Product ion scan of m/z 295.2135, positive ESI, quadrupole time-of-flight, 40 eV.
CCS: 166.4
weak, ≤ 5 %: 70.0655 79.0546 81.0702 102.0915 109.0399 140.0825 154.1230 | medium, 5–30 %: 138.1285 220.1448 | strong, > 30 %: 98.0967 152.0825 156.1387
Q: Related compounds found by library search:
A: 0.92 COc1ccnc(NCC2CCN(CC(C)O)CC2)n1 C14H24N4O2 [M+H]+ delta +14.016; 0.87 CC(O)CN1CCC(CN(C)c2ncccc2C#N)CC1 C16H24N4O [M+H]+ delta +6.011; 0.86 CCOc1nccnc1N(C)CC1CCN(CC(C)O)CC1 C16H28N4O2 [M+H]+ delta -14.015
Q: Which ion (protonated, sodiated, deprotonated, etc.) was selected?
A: [M+H]+
Q: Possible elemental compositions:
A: C8H26N10S (-0.1 ppm), C15H26N4O2 (+2.2 ppm), C13H31N2O3P (-3.4 ppm), C14H31ClN2O2 (-4.0 ppm), C10H27ClN8 (+5.1 ppm); 9 CHNOPSFCl formulas within 10 ppm
Q: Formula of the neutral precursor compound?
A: C15H26N4O2
Q: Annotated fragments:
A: 220.1448 C12H18N3O+, 156.1387 C9H18NO+, 152.0825 C7H10N3O+, 138.1285 C9H16N+, 98.0967 C6H12N+
Q: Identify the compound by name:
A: 1-(4-{[(4-methoxypyrimidin-2-yl)(methyl)amino]methyl}piperidin-1-yl)propan-2-ol
Q: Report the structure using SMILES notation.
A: COc1ccnc(N(C)CC2CCN(CC(C)O)CC2)n1
